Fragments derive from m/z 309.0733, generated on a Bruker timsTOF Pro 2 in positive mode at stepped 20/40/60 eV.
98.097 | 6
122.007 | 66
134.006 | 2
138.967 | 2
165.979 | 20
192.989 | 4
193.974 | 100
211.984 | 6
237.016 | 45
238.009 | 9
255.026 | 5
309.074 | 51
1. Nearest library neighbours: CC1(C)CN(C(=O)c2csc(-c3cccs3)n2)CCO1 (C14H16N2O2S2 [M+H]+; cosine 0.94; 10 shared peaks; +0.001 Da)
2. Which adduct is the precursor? [M+H]+
3. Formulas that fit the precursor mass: C14H16N2O2S2 (+2.3 ppm), C11H12ClF3N4O (+2.8 ppm), C14H8F4N4 (-8.1 ppm); 74 CHNOPSFCl formulas within 10 ppm
4. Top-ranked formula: C14H16N2O2S2
5. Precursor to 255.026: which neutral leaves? C4H6
6. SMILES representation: CCC1CN(C(=O)c2csc(-c3cccs3)n2)CCO1
